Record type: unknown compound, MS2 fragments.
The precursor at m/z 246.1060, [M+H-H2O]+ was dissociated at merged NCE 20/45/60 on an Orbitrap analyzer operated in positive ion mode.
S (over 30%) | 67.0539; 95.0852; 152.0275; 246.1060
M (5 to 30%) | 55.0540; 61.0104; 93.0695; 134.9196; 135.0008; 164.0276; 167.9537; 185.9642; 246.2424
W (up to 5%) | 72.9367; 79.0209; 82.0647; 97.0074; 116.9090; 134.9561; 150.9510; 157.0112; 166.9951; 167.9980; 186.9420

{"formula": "C13H17N3OS", "rdbe": "7", "smiles": "OC1(CNc2ncnc3sccc23)CCCCC1"}
